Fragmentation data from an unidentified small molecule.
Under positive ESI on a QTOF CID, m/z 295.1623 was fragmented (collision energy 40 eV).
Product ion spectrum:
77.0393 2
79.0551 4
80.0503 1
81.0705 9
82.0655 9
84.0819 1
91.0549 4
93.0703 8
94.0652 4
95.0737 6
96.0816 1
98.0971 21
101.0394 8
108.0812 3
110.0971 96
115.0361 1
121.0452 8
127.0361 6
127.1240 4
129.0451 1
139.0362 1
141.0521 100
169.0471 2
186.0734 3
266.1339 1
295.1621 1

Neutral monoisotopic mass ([M+H]+): 295.1623 - 1.0073 = 294.1550 Da
There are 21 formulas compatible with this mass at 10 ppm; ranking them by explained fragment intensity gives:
C16H20F2N2O +2.2 ppm, 100%
C11H18N8O2 -0.8 ppm, 93%
C9H17F3N8 +7.5 ppm, 93%
C11H26N4OS2 +0.7 ppm, 85%
C10H22N4O6 +3.7 ppm, 85%
With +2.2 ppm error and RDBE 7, C16H20F2N2O fits the fragments better than the alternatives.
Major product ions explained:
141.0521 C8H7F2+, loss of C8H14N2O
127.0361 C7H5F2+, loss of C9H16N2O
121.0452 C8H6F+, loss of C8H15FN2O
110.0971 C7H12N+, loss of C9H9F2NO
98.0971 C6H12N+, loss of C10H9F2NO
95.0737 C6H9N+, loss of C10H12F2NO
93.0703 C7H9+, loss of C9H12F2N2O
82.0655 C5H8N+, loss of C11H13F2NO
81.0705 C6H9+, loss of C10H12F2N2O
Here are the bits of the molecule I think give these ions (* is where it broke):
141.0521 *CCc1cccc(F)c1F
127.0361 *Cc1cccc(F)c1F
110.0971 *C1CC12CCNCC2
98.0971 *CC1(*)CCNCC1
Candidate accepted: O=C(CCc1cccc(F)c1F)NC1CC12CCNCC2, C16H20F2N2O.
Stereo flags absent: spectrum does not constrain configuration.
